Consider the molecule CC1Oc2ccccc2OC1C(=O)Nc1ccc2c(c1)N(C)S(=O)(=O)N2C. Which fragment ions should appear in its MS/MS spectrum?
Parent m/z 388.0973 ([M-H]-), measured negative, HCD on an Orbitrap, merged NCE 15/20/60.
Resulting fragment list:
> 30 %:
93.034, 108.021, 121.028, 149.023, 324.134
5–30 %:
67.018, 109.028, 148.087, 216.113, 240.113, 388.095
≤ 5 %:
133.064, 175.039, 252.113
